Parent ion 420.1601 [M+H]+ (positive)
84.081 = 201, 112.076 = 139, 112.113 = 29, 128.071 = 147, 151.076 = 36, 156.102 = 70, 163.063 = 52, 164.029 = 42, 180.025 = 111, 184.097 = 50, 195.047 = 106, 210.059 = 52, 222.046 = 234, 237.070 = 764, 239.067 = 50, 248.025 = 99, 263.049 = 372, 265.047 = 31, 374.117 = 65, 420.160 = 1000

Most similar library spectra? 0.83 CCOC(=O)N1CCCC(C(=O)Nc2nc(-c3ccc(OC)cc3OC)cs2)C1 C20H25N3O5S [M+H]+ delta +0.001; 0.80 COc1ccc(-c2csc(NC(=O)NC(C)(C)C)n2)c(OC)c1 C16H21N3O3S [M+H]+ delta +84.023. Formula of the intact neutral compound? C20H25N3O5S. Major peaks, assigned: 374.117 C18H20N3O4S+; 184.097 C9H14NO3+; 156.102 C8H14NO2+; 128.071 C6H10NO2+; 112.076 C6H10NO+; 84.081 C5H10N+. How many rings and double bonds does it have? 10. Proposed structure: CCOC(=O)N1CCC(C(=O)Nc2nc(-c3ccc(OC)cc3OC)cs2)CC1. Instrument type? Bruker timsTOF Pro 2. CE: stepped 20/40/60 eV. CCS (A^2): 196.7.
